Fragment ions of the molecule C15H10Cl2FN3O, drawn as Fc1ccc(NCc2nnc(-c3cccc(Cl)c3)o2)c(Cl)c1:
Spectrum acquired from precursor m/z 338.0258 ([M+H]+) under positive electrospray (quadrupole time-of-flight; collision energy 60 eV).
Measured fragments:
| m/z | Int. (%) | annotation |
| :-: | :-: | :-: |
| 158.017 | 100 | C7H6ClFN+ |
| 95.030 | 73 | C6H4F+ |
| 111.000 | 70 | C6H4Cl+ |
| 138.997 | 31 |  |
| 123.046 | 22 |  |
| 122.041 | 21 | C7H5FN+ |
| 75.024 | 20 |  |
| 129.999 | 16 | C6H4ClF+ |
CCS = 177.9
